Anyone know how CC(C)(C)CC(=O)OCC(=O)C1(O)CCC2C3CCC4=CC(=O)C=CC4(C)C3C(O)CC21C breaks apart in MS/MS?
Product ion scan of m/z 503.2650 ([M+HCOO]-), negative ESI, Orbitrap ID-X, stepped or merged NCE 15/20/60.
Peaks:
peak 44.9977 27 <CHO2-> | peak 115.0758 100 <C6H11O2-> | peak 295.1330 2 <C19H19O3-> | peak 329.1744 5 <C20H25O4-> | peak 427.2474 2 <C26H35O5-> | peak 457.2581 15 <C27H37O6-> | peak 503.2633 4
